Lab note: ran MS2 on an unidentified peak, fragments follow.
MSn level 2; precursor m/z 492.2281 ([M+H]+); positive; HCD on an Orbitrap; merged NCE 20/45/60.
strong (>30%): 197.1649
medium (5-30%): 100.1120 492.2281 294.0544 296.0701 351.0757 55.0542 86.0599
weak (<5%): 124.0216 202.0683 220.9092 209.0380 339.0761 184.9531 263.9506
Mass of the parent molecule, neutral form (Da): 491.2202. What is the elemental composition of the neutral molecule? C23H33N5O5S. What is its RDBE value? 10. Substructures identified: amide, tertiary amine, sulfonamide, benzene ring, morpholine. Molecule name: N-[3-(AZEPAN-1-YL)BUTYL]-5-[4-(MORPHOLINE-4-SULFONYL)PHENYL]-1,3,4-OXADIAZOLE-2-CARBOXAMIDE. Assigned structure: CC(CCNC(=O)c1nnc(-c2ccc(S(=O)(=O)N3CCOCC3)cc2)o1)N1CCCCCC1.
